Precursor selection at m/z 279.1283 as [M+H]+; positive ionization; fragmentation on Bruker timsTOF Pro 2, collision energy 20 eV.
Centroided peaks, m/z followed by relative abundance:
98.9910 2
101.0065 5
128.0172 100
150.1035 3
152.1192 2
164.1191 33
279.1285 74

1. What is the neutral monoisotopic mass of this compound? 278.1201
2. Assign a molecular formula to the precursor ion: C13H19N4OS+
3. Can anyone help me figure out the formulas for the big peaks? 164.1191 C9H14N3+; 150.1035 C8H12N3+; 128.0172 C5H6NOS+
4. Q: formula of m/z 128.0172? C5H6NOS+
5. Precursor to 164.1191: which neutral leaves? C4H5NOS
6. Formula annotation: C13H18N4OS
7. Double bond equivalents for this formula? 7
8. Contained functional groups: methoxy, pyrimidine
9. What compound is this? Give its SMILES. c1(CN(C)c2nc(C)cc(CC)n2)csnc1OC
